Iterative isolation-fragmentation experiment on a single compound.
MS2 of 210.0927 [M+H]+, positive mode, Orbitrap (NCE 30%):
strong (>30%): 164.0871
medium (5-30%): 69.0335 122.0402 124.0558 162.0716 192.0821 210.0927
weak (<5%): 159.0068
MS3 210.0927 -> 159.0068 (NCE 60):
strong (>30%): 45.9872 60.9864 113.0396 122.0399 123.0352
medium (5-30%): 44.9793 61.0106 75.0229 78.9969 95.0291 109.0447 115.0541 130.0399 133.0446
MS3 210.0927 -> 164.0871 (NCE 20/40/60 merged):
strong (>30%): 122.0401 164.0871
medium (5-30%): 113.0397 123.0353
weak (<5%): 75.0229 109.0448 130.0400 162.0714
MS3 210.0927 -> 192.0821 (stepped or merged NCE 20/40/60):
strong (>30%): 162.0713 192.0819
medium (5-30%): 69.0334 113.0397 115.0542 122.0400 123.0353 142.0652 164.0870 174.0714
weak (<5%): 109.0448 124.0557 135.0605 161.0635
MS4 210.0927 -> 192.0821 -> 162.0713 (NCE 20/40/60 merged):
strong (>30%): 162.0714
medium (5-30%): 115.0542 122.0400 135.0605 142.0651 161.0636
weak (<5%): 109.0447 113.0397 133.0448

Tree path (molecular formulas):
C11H13FNO2+ -(CH2O2)-> C10H11FN+
C11H13FNO2+ -(H2O)-> C11H11FNO+ -(CH2O)-> C10H9FN+
Formula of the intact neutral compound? C11H12FNO2. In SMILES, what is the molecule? O=C(O)C1CCN(c2ccccc2F)C1. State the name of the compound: 1-(2-fluorophenyl)pyrrolidine-3-carboxylic acid.
